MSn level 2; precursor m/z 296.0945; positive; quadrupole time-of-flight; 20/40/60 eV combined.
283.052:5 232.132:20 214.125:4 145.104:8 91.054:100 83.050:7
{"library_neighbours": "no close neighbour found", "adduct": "[M+H]+", "neutral_mass": "295.0878", "formula": "C14H17NO4S", "precursor_ion": "C14H18NO4S+", "fragments": "91.054 C7H7+; 83.050 C5H7O+", "diagnostic_ions": "91.054 = benzyl/tropylium", "groups": "carboxylic acid; sulfonamide; benzene ring", "smiles": "O=C(O)C1CC1C1CC1NS(=O)(=O)Cc1ccccc1", "name": "(1RS,1'RS&,2RS,2'RS&)-2'-(phenylmethanesulfonamido)-[1,1'-bi(cyclopropane)]-2-carboxylic acid"}
